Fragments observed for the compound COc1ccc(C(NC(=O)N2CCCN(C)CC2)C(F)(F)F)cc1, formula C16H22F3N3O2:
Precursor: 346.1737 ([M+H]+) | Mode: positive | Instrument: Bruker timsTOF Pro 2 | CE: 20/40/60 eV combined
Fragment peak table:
[72.081, 5][C4H10N+] [87.092, 9][C4H11N2+] [113.072, 4][C5H9N2O+] [115.124, 100][C6H15N2+] [139.056, 4] [189.053, 5][C9H8F3O+]
Ion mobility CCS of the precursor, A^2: 180.0
